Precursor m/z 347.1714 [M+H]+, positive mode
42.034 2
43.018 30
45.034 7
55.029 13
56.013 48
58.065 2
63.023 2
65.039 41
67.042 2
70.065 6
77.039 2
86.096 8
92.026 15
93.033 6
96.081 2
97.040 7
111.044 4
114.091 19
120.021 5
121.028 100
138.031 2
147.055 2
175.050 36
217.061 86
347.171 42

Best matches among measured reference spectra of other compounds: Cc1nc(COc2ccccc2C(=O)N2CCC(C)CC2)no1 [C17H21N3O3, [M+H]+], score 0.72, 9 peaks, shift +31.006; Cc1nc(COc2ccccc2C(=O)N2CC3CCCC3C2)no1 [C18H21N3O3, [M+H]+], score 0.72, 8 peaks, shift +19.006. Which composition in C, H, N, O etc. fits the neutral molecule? C17H22N4O4. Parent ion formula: C17H23N4O4+. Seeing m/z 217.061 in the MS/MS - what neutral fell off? C6H14N2O. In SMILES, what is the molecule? N1(C)CCOC(CNC(=O)c2ccccc2OCc2noc(C)n2)C1. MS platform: Orbitrap ID-X, MSn scans merged into one pseudo-MS2. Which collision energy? stepped or merged NCE 20/30/40/60.
